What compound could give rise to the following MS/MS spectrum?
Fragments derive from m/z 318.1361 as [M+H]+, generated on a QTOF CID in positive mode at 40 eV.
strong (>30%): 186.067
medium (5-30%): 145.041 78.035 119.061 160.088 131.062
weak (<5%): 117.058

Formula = C18H15N5O
Smiles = Cc1c(C#N)cccc1NC(=O)c1cnn(-c2ccccn2)c1C
Name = N-(3-cyano-2-methylphenyl)-5-methyl-1-(pyridin-2-yl)-1H-pyrazole-4-carboxamide
